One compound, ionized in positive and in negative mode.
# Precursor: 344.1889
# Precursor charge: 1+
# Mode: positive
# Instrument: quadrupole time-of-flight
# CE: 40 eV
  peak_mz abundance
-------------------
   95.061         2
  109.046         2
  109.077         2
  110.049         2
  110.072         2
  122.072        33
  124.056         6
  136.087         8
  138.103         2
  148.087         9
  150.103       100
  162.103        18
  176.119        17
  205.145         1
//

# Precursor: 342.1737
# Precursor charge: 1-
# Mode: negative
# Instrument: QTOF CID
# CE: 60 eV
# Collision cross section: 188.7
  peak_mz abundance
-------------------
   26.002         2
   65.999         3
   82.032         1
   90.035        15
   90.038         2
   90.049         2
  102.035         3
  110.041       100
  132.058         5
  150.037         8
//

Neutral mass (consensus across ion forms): 343.1816 from 344.1889 as [M+H]+; 343.1810 from 342.1737 as [M-H]-
From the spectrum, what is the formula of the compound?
C18H22FN5O
Major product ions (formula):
from the [M-H]- precursor, 150.037 C8H5FNO-; 110.041 C6H5FN-; 90.035 C6H4N-; 65.999 C3NO-
Report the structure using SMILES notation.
Cc1ccc(N2CCCN(CC(=O)Nc3cccc(F)c3)CC2)nn1
